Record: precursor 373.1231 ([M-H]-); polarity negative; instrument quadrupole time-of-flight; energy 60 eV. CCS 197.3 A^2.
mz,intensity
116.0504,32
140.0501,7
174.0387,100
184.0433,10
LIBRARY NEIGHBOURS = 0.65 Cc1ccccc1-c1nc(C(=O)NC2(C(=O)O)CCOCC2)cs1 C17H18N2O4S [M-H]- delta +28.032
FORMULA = C19H22N2O4S
FRAGMENTS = 174.0387 C10H8NS-; 116.0504 C8H6N-
GROUPS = carboxylic acid, amide, benzene ring, thiazole
SMILES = Cc1ccccc1-c1nc(C(=O)N(CCC(=O)O)CC2CCCO2)cs1
